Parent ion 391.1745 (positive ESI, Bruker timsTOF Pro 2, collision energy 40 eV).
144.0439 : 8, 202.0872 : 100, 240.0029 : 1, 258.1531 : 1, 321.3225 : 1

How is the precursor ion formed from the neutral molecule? [M+Na]+. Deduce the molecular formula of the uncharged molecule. C20H24N4O3. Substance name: 1-(2-methoxyethyl)-N-[1-(5-methyl-1,2,4-oxadiazol-3-yl)cyclopentyl]-1H-indole-3-carboxamide. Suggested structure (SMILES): COCCn1cc(C(=O)NC2(c3noc(C)n3)CCCC2)c2ccccc21.
